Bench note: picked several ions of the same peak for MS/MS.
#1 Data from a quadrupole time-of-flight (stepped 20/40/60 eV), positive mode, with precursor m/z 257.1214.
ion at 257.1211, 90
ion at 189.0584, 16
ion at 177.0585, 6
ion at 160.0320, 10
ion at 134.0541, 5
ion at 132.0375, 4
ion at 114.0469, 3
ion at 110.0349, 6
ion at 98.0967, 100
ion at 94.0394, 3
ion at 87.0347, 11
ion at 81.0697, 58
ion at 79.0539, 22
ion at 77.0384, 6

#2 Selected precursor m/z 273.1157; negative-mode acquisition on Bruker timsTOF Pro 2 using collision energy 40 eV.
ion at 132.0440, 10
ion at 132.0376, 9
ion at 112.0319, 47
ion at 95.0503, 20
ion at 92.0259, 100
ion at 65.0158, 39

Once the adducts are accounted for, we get 274.1247 from 257.1214 as [M+H-H2O]+, 274.1230 from 273.1157 as [M-H]-.
1. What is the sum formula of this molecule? C11H16F2N4O2
2. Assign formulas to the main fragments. from the [M+H-H2O]+ precursor, 189.0584 C6H7F2N4O+, 160.0320 C5H4F2N3O+, 98.0967 C6H12N+, 81.0697 C6H9+, 79.0539 C6H7+
3. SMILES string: FC(F)n1cc(NC(=O)NCC2CCCC2O)cn1
